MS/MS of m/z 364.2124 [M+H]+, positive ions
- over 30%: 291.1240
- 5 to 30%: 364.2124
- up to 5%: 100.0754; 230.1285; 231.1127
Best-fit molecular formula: C21H25N5O
Precursor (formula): C21H26N5O+
Canonical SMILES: c1(C(=O)N(CC)CC)ccc(NCc2ccc(-n3cncn3)c(C)c2)cc1
Instrument: Orbitrap ID-X
CE: NCE 20
